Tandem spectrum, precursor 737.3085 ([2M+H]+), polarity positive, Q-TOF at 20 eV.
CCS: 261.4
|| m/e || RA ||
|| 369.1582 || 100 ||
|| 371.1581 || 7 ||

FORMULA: C18H25ClN2O4
